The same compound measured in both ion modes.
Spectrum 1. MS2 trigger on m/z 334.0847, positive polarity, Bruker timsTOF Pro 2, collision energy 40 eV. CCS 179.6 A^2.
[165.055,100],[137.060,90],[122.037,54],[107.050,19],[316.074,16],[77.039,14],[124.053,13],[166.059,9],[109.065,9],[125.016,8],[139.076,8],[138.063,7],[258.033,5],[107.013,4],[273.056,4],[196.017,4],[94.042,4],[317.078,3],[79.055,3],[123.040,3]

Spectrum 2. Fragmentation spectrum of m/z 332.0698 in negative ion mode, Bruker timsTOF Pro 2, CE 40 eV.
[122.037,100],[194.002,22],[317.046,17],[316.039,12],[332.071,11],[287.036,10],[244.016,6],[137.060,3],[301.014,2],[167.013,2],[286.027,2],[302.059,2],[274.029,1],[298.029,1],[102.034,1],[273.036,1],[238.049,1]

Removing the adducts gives 333.0774 from 334.0847 as [M+H]+, 333.0771 from 332.0698 as [M-H]-.
Molecular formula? C17H16ClNO4. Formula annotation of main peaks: from the [M-H]- precursor, 317.046 C16H12ClNO4-, 316.039 C16H11ClNO4-, 287.036 C15H10ClNO3-, 244.016 C13H7ClNO2-, 194.002 C9H5ClNO2-. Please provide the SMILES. COc1cc(OC)cc(C(=O)Nc2cc(Cl)cc3c2OCC3)c1.
